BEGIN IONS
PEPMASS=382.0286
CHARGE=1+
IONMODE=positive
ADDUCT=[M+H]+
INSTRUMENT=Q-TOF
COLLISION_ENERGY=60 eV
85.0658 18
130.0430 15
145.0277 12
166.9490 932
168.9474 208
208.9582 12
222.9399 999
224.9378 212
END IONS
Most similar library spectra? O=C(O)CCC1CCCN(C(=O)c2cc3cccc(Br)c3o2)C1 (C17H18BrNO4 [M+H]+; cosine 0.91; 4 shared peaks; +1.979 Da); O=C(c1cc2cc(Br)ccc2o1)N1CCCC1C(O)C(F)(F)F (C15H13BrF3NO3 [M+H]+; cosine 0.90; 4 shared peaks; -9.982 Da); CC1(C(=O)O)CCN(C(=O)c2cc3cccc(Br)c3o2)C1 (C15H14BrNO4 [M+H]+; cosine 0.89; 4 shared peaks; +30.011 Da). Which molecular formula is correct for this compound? C16H16BrNO5. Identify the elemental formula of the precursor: C16H17BrNO5+. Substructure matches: carboxylic acid, amide, benzene ring, furan, aryl bromide. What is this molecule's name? 2-[1-(5-bromo-1-benzofuran-2-yl)-N-(oxan-4-yl)formamido]acetic acid. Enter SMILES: O=C(O)CN(C(=O)c1cc2cc(Br)ccc2o1)C1CCOCC1.
